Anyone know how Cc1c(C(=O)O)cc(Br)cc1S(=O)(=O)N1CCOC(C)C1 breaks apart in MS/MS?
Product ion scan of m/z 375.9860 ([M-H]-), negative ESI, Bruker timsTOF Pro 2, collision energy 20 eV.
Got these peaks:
[78.920, 45] <Br->,[164.038, 42] <C5H10NO3S->,[231.920, 31] <C7H5BrO2S->,[231.924, 6],[331.996, 100] <C12H15BrNO3S->,[375.987, 24] <C13H15BrNO5S->
CCS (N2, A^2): 176.6
